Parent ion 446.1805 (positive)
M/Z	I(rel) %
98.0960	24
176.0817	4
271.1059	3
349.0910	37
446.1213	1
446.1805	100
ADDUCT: [M+H]+
NEUTRAL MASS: 445.1726
CANDIDATE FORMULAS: C22H22F3N5O2 (+1.5 ppm), C16H33ClN3O7P (-2.8 ppm), C27H27NO3S (+4.6 ppm); 88 CHNOPSFCl formulas within 5 ppm
FORMULA: C22H22F3N5O2
SMILES: O=C(c1ccc(C(F)(F)F)nc1)N1CCC(COc2ccc3nc(C4CC4)cn3n2)CC1
INSTRUMENT: Orbitrap ID-X
COLLISION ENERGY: 20% (normalized)
